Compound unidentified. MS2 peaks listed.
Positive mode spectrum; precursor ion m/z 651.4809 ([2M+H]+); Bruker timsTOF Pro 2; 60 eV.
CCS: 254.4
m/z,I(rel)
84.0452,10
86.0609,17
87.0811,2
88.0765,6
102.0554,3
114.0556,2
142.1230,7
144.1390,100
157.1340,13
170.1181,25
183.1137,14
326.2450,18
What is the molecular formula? C17H31N3O3. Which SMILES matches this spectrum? CCCN1CC(CNC(=O)N2CCCOC(C(C)C)C2)CC1=O.
